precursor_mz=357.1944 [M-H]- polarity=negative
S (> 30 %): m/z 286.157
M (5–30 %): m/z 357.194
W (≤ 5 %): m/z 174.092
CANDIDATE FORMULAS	C18H31ClN2O3 (-1.8 ppm), C19H26N4O3 (+3.3 ppm), C24H26N2O (-7.9 ppm); 44 CHNOPSFCl formulas within 10 ppm
FORMULA	C19H26N4O3
FRAGMENTS	286.157 C16H20N3O2-
GROUPS	amide; urea; benzene ring; pyrrolidine
SMILES	CCNC(=O)N1CCC(NC(=O)C2CCCN2C(=O)c2ccccc2)C1
INSTRUMENT	Bruker timsTOF Pro 2
COLLISION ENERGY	20 eV
CCS	192.5
